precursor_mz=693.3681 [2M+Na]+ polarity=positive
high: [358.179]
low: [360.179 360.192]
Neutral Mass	335.1885
Formula	C22H25NO2
Fragments	358.179 C22H25NNaO2+
Rdbe	11
Instrument	Bruker timsTOF Pro 2
Collision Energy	60 eV
Ccs	272.8
